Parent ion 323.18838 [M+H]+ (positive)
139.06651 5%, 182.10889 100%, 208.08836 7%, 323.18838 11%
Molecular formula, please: C16H23FN4O2. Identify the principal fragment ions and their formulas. 208.08836 C10H11FN3O+, 182.10889 C9H13FN3+, 139.06651 C7H8FN2+. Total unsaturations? 7. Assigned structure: CC1(CNC(=O)N2CCN(c3ncccc3F)CC2)CCOC1. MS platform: Orbitrap ID-X. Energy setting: NCE 20%.
